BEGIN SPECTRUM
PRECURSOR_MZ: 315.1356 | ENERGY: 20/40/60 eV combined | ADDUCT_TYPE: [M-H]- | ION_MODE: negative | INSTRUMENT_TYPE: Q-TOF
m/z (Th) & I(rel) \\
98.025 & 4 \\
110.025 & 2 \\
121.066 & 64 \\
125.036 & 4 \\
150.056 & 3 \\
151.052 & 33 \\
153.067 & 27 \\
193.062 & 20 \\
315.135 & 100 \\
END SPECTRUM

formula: C17H20N2O4
smiles: C1C(=O)NC(=O)C1N(C(=O)COc1cc(C)ccc1C)C1CC1
